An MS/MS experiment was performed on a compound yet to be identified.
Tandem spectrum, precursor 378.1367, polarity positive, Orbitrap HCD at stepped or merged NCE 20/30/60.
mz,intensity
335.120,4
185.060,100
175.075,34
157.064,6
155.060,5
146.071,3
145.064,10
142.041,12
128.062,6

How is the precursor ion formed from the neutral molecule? [M+H]+. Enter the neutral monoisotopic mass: 377.1288. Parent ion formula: C20H17FN5O2+. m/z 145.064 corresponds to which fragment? C10H9O+. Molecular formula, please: C20H16FN5O2. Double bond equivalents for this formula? 15. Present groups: amide; methoxy; benzene ring; aryl fluoride. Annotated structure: n1nnc(C)n1-c1cc(NC(=O)c2ccc(OC)c3ccccc23)ccc1F.
